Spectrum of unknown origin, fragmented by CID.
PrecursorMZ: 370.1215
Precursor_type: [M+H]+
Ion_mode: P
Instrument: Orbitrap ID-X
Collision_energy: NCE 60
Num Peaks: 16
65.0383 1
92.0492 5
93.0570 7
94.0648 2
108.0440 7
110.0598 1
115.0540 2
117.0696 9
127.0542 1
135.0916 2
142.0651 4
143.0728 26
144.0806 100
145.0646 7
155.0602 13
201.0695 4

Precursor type [M+H]+; M(neutral) = 370.1215 - 1.0073 = 369.1142 Da.
Of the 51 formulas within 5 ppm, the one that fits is C19H19N3O3S (-1.3 ppm, RDBE 12).
Proposed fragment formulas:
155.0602 C10H7N2+, loss of C9H13NO3S
144.0806 C10H10N+, loss of C9H10N2O3S
143.0728 C10H9N+, loss of C9H11N2O3S
93.0570 C6H7N+, loss of C13H13N2O3S
92.0492 C6H6N+, loss of C13H14N2O3S
Cleaved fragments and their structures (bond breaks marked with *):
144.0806 *Nc1cccc2ccccc12
143.0728 *Nc1cccc2ccccc12
93.0570 *Nc1ccc(*)cc1
92.0492 *Nc1ccc(*)cc1
Identification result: N-ethyl-4-[(naphthalen-1-ylcarbamoyl)amino]benzenesulfonamide (C19H19N3O3S) with SMILES CCNS(=O)(=O)c1ccc(NC(=O)Nc2cccc3ccccc23)cc1.
